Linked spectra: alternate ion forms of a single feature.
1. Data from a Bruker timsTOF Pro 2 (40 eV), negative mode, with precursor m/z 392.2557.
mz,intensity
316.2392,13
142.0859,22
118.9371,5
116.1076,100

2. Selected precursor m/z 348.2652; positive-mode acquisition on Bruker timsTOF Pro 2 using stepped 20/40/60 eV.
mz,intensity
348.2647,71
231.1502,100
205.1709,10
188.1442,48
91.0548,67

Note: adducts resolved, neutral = 347.2575 from 392.2557 as [M+HCOO]-; 347.2579 from 348.2652 as [M+H]+.
Best-fit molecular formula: C20H33N3O2. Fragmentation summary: from the [M+H]+ precursor, 231.1502 C14H19N2O+; 205.1709 C13H21N2+; 188.1442 C13H18N+; 91.0548 C7H7+. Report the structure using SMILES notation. CC(C)C(C)(CO)NC(=O)NCC1CCN(Cc2ccccc2)CC1.
